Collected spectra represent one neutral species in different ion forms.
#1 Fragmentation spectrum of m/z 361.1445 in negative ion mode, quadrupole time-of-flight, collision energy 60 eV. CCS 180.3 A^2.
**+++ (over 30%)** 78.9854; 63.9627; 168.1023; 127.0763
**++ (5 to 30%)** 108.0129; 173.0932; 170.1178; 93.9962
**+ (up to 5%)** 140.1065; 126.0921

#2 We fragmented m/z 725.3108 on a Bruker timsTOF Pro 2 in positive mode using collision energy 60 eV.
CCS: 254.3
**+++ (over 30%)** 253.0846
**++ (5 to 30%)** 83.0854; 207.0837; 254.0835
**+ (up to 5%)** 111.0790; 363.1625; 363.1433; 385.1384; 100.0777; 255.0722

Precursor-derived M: 362.1518 from 361.1445 as [M-H]-, 362.1518 from 725.3108 as [2M+H]+.
Based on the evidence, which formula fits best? C15H26N2O6S
Fragment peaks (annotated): from the [M-H]- precursor, 168.1023 C9H14NO2-, 127.0763 C7H11O2-, 108.0129 C2H6NO2S-, 78.9854 CH3O2S-, 63.9627 O2S-
Predicted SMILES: CS(=O)(=O)N(CC(=O)O)CC1CN(C(=O)C2CCCCC2)CCO1
